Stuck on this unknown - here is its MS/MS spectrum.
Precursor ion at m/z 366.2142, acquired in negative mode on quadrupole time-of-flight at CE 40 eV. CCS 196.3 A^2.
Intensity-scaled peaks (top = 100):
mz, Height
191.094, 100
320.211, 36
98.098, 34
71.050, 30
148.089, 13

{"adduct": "[M+HCOO]-", "fragments": "320.211 C16H26N5O2-; 191.094 C9H11N4O-; 98.098 C6H12N-", "formula": "C16H27N5O2", "smiles": "CCc1nc2n(n1)CC(NC(=O)N1CCOC(C)(CC)C1)CC2"}
